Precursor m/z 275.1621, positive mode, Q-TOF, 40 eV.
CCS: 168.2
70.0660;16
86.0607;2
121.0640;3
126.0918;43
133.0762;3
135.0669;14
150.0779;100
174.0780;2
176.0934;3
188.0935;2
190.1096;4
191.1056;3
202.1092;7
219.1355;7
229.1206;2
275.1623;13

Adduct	[M+H]+
Formula	C13H18N6O
Fragments	219.1355 C10H15N6+, 150.0779 C6H8N5+, 135.0669 C6H7N4+, 126.0918 C7H12NO+, 70.0660 C4H8N+
Diagnostic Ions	70.0660 = pyrrolinium (proline/pyrrolidine immonium)
Groups	amide, pyrrolidine
Smiles	CCC(=O)N1CCC(Nc2ccc3nnc(C)n3n2)C1
